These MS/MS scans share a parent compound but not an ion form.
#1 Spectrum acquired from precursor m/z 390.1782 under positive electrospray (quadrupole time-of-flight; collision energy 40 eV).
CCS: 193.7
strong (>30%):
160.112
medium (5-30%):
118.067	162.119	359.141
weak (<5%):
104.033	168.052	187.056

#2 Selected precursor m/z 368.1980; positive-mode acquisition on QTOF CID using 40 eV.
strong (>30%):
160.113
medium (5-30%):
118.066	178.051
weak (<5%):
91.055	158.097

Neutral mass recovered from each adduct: 367.1890 from 390.1782 as [M+Na]+; 367.1907 from 368.1980 as [M+H]+.
Formula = C21H25N3O3
Fragments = from the [M+Na]+ precursor, 359.141 C20H20N2NaO3+, 160.112 C11H14N+, 118.067 C8H8N+
Smiles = CC(=O)Nc1ccc(O)c(C(=O)N(C)Cc2ccccc2N2CCCC2)c1
Name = 5-acetamido-2-hydroxy-N-methyl-N-{[2-(pyrrolidin-1-yl)phenyl]methyl}benzamide
